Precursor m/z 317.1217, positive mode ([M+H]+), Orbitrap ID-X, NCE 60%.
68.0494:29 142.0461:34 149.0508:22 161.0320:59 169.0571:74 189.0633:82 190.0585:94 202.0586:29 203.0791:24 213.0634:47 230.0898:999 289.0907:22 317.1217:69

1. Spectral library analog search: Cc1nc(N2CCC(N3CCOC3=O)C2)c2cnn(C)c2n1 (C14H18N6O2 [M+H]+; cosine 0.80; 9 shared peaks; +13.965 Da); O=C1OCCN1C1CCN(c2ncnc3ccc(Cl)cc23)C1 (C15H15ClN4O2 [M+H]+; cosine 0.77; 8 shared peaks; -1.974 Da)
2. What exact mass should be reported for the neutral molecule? 316.1147
3. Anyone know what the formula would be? C13H15F3N4O2
4. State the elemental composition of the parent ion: C13H16F3N4O2+
5. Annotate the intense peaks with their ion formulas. 230.0898 C10H11F3N3+; 213.0634 C10H8F3N2+; 190.0585 C7H7F3N3+; 189.0633 C8H8F3N2+; 169.0571 C8H7F2N2+; 161.0320 C6H4F3N2+
6. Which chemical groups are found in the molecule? carbamate; pyrrolidine; pyrimidine; trifluoromethyl
7. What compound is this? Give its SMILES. Cc1nc(N2CCC(N3CCOC3=O)C2)cc(C(F)(F)F)n1
